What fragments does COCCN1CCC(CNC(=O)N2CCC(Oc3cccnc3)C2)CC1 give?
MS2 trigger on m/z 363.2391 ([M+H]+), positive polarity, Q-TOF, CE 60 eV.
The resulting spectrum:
m/z, RA
78.0351, 6
79.0555, 6
81.0709, 9
82.0661, 2
92.0504, 7
96.0454, 15
96.0820, 6
98.0975, 5
110.0609, 8
111.1050, 3
120.0451, 41
124.1130, 7
133.0530, 9
146.0605, 2
148.0763, 3
156.1389, 16
163.0513, 8
167.1185, 100
191.0820, 2
199.1448, 13
CCS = 180.2
